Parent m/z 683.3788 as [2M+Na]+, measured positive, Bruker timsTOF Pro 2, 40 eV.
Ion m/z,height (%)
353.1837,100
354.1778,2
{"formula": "C19H26N2O3", "fragments": "353.1837 C19H26N2NaO3+"}
